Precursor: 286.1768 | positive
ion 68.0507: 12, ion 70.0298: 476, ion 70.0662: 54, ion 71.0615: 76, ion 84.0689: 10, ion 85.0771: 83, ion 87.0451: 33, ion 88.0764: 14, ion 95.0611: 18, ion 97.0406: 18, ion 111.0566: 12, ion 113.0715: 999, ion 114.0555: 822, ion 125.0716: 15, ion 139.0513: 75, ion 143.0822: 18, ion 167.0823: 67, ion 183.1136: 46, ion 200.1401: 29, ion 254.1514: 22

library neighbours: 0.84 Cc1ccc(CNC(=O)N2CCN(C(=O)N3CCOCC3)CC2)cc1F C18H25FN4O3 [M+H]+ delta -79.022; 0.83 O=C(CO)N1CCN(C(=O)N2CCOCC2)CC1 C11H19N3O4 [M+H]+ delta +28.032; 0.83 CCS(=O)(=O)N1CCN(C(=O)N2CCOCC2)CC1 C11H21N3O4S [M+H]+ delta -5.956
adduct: [M+H]+
candidate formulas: C10H24FN3O5 (-1.7 ppm), C13H23N3O4 (+2.3 ppm), C11H20FN7O (-6.4 ppm), C14H24FN3S (+7.1 ppm), C12H26F2NO2P (+9.1 ppm); 12 CHNOPSFCl formulas within 10 ppm
formula: C13H23N3O4
fragments: 114.0555 C5H8NO2+, 113.0715 C5H9N2O+, 70.0298 C3H4NO+
rdbe: 4
smiles: COCCC(=O)N1CCN(C(=O)N2CCOCC2)CC1
instrument: Bruker timsTOF Pro 2
collision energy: 40 eV
ccs: 165.2
